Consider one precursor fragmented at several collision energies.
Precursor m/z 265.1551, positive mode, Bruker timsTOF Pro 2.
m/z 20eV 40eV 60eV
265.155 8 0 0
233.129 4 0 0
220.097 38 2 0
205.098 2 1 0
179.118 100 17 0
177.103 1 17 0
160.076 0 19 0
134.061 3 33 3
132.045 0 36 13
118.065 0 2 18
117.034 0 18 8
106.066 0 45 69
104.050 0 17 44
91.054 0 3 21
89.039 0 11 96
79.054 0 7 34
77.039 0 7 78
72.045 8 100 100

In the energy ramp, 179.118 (C10H15N2O+) starts as the base peak and 72.045 (C3H6NO+) ends as it.
1. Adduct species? [M+H]+
2. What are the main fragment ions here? 220.097 C12H14NO3+, 179.118 C10H15N2O+, 177.103 C10H13N2O+, 160.076 C10H10NO+, 134.061 C8H8NO+, 132.045 C8H6NO+, 118.065 C8H8N+, 117.034 C8H5O+
3. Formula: C14H20N2O3
4. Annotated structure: COCCC(=O)Nc1ccc(C)c(C(=O)N(C)C)c1
